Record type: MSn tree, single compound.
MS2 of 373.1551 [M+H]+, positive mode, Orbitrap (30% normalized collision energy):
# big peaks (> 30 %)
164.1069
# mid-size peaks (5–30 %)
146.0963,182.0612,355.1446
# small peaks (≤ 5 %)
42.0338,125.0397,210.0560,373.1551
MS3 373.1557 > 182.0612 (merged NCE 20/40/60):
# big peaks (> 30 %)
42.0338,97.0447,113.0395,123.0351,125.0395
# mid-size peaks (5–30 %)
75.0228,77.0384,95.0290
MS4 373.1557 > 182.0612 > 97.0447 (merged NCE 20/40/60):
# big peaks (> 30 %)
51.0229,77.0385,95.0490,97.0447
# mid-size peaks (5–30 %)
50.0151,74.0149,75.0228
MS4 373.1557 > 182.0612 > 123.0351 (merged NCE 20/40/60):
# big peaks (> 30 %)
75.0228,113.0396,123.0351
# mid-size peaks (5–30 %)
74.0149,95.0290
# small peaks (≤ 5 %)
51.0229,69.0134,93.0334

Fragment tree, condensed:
C20H22FN2O4+ -(C11H13NO2)-> C9H9FNO2+ -(C3H3NO2)-> C6H6F+
formula: C20H21FN2O4
smiles: O=C(COc1ccc(F)cc1)NCC(=O)N1CCOC(c2ccccc2)C1
